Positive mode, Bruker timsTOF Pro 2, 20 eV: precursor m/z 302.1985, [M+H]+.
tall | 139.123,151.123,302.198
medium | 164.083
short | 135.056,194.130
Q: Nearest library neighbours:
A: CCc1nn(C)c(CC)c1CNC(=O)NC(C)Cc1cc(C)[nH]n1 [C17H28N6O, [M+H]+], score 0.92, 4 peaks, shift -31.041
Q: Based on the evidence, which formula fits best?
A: C16H23N5O
Q: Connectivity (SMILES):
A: Cn1nc(CC)c(CNC(=O)NCc2ccncc2)c1CC
